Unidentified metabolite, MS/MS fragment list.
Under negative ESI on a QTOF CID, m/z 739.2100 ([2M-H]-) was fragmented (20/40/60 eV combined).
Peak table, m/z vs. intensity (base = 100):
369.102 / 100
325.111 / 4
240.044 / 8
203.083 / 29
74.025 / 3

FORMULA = C20H19ClN2O3
SMILES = O=C(CCc1ccccc1Cl)NC(Cc1c[nH]c2ccccc12)C(=O)O
NAME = 2-[3-(2-chlorophenyl)propanamido]-3-(1H-indol-3-yl)propanoic acid
